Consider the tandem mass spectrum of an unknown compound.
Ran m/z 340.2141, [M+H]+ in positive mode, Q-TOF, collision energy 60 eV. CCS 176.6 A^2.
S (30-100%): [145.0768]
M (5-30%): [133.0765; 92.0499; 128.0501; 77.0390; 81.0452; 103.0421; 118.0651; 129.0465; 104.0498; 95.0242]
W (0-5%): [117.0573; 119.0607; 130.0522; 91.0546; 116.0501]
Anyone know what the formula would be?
C19H25N5O
Q: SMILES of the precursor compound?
CC(C)n1nccc1C1OCCC1NCc1nc2ccccc2n1C
